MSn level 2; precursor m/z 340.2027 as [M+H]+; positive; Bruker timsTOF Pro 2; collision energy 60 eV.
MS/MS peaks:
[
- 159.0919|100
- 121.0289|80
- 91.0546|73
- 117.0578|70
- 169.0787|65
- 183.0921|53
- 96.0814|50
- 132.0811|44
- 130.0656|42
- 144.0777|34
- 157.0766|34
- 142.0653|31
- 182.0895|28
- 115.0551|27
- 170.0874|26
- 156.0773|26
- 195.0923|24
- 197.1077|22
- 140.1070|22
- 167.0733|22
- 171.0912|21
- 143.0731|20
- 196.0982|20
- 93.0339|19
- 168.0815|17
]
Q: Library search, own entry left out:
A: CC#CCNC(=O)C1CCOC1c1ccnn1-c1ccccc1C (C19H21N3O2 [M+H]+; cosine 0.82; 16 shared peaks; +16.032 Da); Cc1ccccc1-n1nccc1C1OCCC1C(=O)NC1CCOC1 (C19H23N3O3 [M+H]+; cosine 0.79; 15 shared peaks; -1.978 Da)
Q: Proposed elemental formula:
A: C20H25N3O2
Q: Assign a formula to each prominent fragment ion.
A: 183.0921 C12H11N2+, 159.0919 C10H11N2+, 121.0289 C7H5O2+, 117.0578 C8H7N+, 91.0546 C7H7+
Q: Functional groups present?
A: amide; benzene ring; pyrazole
Q: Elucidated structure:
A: Cc1ccccc1-n1nccc1C1OCCC1C(=O)NC(C)C1CC1
